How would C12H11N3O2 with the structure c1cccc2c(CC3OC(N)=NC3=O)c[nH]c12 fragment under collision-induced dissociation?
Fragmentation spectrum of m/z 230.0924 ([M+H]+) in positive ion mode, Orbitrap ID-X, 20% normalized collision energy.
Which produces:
130.065/17% [C9H8N+]
170.060/100% [C11H8NO+]
187.087/2% [C11H11N2O+]
213.066/4% [C12H9N2O2+]
230.091/2%
